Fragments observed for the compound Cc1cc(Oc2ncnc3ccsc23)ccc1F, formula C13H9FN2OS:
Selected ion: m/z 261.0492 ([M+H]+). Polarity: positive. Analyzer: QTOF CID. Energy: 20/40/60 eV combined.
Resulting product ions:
261.050, 100 | 126.001, 52 |
98.006, 21 | 109.045, 20 |
83.029, 12 | 70.995, 11 |
136.056, 7 | 153.012, 6 |
127.998, 3 | 135.986, 2
Collision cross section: 157.4
